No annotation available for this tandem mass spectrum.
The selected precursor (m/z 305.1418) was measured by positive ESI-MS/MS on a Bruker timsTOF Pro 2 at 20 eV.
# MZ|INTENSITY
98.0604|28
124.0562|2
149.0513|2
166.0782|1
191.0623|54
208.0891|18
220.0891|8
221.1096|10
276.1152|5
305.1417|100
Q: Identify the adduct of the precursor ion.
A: [M+H]+
Q: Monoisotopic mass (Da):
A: 304.1336
Q: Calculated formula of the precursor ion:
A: C15H18FN4O2+
Q: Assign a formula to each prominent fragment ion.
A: 208.0891 C10H11FN3O+; 191.0623 C10H8FN2O+; 98.0604 C5H8NO+
Q: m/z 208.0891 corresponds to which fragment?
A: C10H11FN3O+
Q: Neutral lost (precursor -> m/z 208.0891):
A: C5H7NO
Q: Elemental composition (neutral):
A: C15H17FN4O2
Q: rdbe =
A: 9
Q: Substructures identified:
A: amide; secondary amine; benzene ring; pyrrolidine; aryl fluoride
Q: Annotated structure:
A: Cc1nc(C(NC(=O)C2CCNC2)c2ccccc2F)no1
